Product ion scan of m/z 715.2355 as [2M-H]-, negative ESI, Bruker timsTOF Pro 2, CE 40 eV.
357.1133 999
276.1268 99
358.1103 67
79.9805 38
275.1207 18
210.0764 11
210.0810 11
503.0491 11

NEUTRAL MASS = 358.1212
FORMULA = C16H18N6O2S
PRECURSOR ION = C32H35N12O4S2-
FRAGMENTS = 79.9805 H2NO2S-
GROUPS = sulfonamide; benzene ring; piperidine; pyrimidine
NAME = 1-{5-phenyl-[1,2,4]triazolo[1,5-a]pyrimidin-7-yl}piperidine-4-sulfonamide
SMILES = NS(=O)(=O)C1CCN(c2cc(-c3ccccc3)nc3ncnn23)CC1
